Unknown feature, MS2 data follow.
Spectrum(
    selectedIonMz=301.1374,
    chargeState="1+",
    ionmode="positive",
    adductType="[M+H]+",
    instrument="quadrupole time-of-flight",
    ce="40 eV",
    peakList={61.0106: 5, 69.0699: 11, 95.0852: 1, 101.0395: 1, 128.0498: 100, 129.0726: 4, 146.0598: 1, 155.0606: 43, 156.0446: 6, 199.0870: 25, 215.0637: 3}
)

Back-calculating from [M+H]+, 301.1374 - 1.0073 yields a neutral mass of 300.1301 Da.
Elemental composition C17H20N2OS (+1.6 ppm, RDBE 9), picked from 38 formulas within 10 ppm.
Interpretation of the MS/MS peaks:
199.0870 C12H11N2O+, loss of C5H10S
156.0446 C10H6NO+, loss of C7H15NS
155.0606 C10H7N2+, loss of C7H14OS
129.0726 C7H13S+, loss of C10H8N2O
128.0498 C9H6N+, loss of C8H15NOS
69.0699 C5H9+, loss of C12H12N2OS
61.0106 C2H5S+, loss of C15H16N2O
Fragment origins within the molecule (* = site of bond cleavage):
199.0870 *CCNC(=O)c1ccc2ccccc2n1
156.0446 *C(=O)c1ccc2ccccc2n1
129.0726 *CCSC1CCCC1
128.0498 *c1ccc2ccccc2n1
Record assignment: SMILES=O=C(NCCSC1CCCC1)c1ccc2ccccc2n1; formula=C17H20N2OS
